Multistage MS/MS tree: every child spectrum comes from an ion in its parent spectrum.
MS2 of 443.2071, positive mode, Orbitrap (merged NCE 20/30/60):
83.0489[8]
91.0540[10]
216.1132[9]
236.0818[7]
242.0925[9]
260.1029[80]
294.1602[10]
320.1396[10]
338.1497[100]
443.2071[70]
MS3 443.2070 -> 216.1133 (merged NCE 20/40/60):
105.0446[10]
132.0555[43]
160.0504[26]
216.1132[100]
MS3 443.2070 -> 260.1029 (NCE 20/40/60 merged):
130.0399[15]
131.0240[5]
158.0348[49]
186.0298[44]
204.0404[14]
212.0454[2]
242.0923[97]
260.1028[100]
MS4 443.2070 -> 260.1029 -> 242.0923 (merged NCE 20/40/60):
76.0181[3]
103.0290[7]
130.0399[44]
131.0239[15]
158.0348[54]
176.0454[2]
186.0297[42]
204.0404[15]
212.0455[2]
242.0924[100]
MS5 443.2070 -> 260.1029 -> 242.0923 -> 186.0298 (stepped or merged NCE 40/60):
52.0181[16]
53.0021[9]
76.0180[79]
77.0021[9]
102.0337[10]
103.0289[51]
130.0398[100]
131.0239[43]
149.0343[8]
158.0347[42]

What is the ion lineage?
C26H27N4O3+ -(C14H13NO2)-> C12H14N3O+
Adduct	[M+H]+
Formula	C26H26N4O3
Smiles	COc1cccc(NC(=O)c2cnn3c2NC2=C(C(=O)CC(C)(C)C2)C3c2ccccc2)c1
